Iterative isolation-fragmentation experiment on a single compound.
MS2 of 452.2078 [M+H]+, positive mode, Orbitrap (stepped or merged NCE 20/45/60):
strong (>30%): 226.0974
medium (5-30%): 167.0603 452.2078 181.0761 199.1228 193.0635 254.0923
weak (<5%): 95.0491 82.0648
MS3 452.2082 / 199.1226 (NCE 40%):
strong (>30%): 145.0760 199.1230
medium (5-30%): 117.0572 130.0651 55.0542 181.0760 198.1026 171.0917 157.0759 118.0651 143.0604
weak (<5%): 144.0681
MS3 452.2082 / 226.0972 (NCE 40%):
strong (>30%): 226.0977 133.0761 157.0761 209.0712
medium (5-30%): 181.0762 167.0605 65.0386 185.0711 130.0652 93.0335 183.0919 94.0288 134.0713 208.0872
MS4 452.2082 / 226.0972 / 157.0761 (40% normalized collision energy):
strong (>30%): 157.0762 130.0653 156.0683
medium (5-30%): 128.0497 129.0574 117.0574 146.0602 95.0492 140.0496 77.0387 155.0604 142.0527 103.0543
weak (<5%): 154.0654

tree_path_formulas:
C27H26N5O2+, minus C14H11N3O2 gives C13H15N2+
C27H26N5O2+, minus C14H14N2O gives C13H12N3O+, minus C3H3NO gives C10H9N2+
1. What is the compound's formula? C27H25N5O2
2. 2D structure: Cc1nn(-c2ccccc2)c2nc(C(=O)N3CCC(C4C(=O)Nc5ccccc54)CC3)ccc12
